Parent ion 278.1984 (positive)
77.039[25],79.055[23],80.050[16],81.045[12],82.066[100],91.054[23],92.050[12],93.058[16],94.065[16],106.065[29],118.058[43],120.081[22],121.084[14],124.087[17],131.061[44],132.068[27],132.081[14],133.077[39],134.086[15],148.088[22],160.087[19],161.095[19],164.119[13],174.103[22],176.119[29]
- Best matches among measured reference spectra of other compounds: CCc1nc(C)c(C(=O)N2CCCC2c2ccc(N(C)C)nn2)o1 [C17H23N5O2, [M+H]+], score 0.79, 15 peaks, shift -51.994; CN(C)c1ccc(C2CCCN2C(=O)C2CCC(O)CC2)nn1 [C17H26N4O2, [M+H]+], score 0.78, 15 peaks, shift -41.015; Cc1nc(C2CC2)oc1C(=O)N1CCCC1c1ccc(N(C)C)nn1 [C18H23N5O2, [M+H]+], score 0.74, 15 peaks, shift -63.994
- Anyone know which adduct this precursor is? [M+H]+
- Based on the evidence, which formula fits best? C14H23N5O
- Identify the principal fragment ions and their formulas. 133.077 C8H9N2+, 131.061 C8H7N2+, 82.066 C5H8N+
- Elucidated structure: CCNC(=O)CN1CCCC1c1ccc(N(C)C)nn1
- Name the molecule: 2-{2-[6-(dimethylamino)pyridazin-3-yl]pyrrolidin-1-yl}-N-ethylacetamide
- Instrument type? Bruker timsTOF Pro 2
- Energy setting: 60 eV
- Collision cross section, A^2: 167.3
